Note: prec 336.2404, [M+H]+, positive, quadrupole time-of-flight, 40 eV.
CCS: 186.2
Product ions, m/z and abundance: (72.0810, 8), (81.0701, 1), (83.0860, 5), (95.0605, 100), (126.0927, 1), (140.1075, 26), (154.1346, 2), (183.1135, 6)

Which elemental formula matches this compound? C17H29N5O2. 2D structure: O=C(NC)C1CCC(NC(=O)N(CCC)Cc2cnn(C)c2)CC1.
